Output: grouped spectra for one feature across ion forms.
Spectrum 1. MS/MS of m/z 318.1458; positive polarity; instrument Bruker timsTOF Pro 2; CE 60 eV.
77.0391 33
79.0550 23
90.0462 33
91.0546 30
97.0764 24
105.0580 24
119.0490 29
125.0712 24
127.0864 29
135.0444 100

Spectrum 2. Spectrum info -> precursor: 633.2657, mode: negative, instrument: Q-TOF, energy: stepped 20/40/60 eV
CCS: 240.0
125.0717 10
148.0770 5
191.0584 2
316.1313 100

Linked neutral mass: 317.1385 from 318.1458 as [M+H]+; 317.1365 from 633.2657 as [2M-H]-
{"formula": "C16H19N3O4", "fragments": "from the [2M-H]- precursor, 316.1313 C16H18N3O4-, 148.0770 C9H10NO-, 125.0717 C6H9N2O-", "smiles": "Cc1nn(C)c(C)c1OCC(=O)NCc1cccc(C(=O)O)c1"}
